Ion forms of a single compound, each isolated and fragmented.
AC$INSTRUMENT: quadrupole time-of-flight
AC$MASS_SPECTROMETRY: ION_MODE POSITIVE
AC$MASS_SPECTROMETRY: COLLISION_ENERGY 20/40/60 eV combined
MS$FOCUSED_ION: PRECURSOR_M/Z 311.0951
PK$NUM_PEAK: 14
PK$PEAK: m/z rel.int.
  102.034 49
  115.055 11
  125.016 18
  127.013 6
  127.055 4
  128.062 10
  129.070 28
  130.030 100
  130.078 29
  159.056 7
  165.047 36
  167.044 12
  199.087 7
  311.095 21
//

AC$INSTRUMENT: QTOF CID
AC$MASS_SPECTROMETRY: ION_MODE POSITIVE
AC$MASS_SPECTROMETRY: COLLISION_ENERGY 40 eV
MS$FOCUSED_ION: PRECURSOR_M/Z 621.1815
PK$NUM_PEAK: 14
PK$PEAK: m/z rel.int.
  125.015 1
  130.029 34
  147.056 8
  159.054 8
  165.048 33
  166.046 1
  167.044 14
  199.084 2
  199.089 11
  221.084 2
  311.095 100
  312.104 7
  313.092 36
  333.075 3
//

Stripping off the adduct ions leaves 310.0878 from 311.0951 as [M+H]+, 310.0871 from 621.1815 as [2M+H]+.
1. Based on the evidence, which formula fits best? C18H15ClN2O
2. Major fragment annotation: from the [2M+H]+ precursor, 311.095 C18H16ClN2O+; 165.048 C10H10Cl+; 159.054 C9H7N2O+; 130.029 C8H4NO+
3. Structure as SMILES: N#Cc1cccc(C(=O)N2CCCC2c2ccc(Cl)cc2)c1
